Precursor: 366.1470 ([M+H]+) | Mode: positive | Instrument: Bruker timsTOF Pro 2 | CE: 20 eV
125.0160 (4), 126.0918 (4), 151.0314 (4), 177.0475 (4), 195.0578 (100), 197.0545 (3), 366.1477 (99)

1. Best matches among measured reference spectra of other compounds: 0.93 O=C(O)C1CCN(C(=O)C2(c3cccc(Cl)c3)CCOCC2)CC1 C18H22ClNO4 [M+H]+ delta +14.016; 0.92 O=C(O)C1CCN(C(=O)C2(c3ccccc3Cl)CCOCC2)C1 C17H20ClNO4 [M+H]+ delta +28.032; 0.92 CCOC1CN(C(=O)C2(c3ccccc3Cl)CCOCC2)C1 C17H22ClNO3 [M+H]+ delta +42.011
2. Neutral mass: 365.1394
3. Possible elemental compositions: C19H24ClNO4 (+0.9 ppm), C15H20ClN7O2 (+8.3 ppm), C14H22ClF2N5O2 (-9.0 ppm); 82 CHNOPSFCl formulas within 10 ppm
4. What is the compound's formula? C19H24ClNO4
5. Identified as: 4-[4-(2-chlorophenyl)oxane-4-amido]cyclohexane-1-carboxylic acid
6. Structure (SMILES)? O=C(O)C1CCC(NC(=O)C2(c3ccccc3Cl)CCOCC2)CC1
